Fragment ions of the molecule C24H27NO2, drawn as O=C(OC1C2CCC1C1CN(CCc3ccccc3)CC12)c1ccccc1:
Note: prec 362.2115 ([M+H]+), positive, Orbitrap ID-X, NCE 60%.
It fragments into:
58.0650=3% | 68.0492=4% | 77.0384=4% | 79.0539=10% | 95.0488=4% | 103.0539=6% | 105.0333=39% | 105.0696=100% | 187.0625=3% | 270.1487=6% | 362.2111=4%
